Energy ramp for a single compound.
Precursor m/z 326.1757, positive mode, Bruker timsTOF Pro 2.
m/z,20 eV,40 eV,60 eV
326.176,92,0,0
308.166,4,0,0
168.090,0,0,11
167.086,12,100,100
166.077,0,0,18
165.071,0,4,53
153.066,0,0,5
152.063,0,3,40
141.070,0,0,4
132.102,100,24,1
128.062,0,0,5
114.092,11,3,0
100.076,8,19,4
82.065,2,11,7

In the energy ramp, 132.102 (C6H14NO2+) starts as the base peak and 167.086 (C13H11+) ends as it.
1. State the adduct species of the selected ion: [M+H]+
2. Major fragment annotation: 167.086 C13H11+; 165.071 C13H9+; 152.063 C12H8+; 132.102 C6H14NO2+; 114.092 C6H12NO+; 100.076 C5H10NO+; 82.065 C5H8N+
3. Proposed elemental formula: C20H23NO3
4. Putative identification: 2-{[1,1'-biphenyl]-4-yl}-1-[(2S,4R)-2-(hydroxymethyl)-4-methoxypyrrolidin-1-yl]ethan-1-one
5. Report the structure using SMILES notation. COC1CC(CO)N(C(=O)Cc2ccc(-c3ccccc3)cc2)C1
